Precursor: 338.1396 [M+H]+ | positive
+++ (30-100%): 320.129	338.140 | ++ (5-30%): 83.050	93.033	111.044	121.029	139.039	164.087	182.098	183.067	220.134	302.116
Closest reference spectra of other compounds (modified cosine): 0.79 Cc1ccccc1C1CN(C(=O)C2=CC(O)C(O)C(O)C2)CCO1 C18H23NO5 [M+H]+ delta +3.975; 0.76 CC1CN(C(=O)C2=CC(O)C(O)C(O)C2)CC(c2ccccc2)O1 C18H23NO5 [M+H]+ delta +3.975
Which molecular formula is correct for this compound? C17H20FNO5
Annotated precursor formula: C17H21FNO5+
Q: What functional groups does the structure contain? amide, alcohol, benzene ring, morpholine, aryl fluoride
What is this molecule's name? (1R,2S,3R)-5-[2-(2-fluorophenyl)morpholine-4-carbonyl]cyclohex-4-ene-1,2,3-triol
Any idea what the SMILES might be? O=C(C1=CC(O)C(O)C(O)C1)N1CCOC(c2ccccc2F)C1
Instrument: Bruker timsTOF Pro 2
CE: 20/40/60 eV combined
Collision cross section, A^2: 200.0
